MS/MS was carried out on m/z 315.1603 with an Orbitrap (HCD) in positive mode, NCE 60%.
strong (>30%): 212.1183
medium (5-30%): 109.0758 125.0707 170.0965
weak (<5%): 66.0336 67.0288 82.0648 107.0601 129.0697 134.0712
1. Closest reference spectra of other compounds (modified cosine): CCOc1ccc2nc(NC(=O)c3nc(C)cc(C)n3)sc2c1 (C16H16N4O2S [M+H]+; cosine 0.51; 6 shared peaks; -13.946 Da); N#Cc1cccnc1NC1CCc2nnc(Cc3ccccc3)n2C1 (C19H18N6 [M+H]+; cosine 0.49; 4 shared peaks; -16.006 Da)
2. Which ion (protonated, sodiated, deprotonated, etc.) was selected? [M+H]+
3. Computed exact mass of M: 314.1531
4. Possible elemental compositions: C20H18N4 (-0.4 ppm), C14H25F3O2S (+0.9 ppm), C11H24ClFN4O3 (+3.0 ppm), C11H27ClN4O2S (-4.1 ppm); 19 CHNOPSFCl formulas within 5 ppm
5. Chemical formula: C20H18N4
6. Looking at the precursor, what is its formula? C20H19N4+
7. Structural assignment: Cc1cc(C)n2c(Nc3ccccc3)c(-c3ccccc3)nc2n1
